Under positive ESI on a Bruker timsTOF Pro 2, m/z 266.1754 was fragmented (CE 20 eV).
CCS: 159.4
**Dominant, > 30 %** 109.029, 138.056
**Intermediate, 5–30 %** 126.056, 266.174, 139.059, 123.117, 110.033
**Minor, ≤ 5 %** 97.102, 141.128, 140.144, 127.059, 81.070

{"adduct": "[M+H]+", "formula": "C15H23NO3", "smiles": "Cc1ccoc1C(=O)NCC1CCOC1C(C)(C)C"}
